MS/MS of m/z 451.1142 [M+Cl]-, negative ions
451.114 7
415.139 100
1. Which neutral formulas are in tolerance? C11H26ClN8O5P (-1.0 ppm), C21H19F3N4O2 (-2.9 ppm), C12H26F5N4O2PS (+3.3 ppm), C23H23ClF2N2O (-4.6 ppm), C15H26F2N2O7S (+4.6 ppm); 89 CHNOPSFCl formulas within 5 ppm
2. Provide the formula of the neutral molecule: C21H19F3N4O2
3. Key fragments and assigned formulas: 415.139 C21H18F3N4O2-
4. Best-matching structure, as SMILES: O=C(NC1(c2nc(-c3ccncc3)no2)CCCCC1)c1ccc(C(F)(F)F)cc1
5. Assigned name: N-{1-[3-(pyridin-4-yl)-1,2,4-oxadiazol-5-yl]cyclohexyl}-4-(trifluoromethyl)benzamide
6. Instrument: Orbitrap ID-X
7. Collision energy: NCE 15%
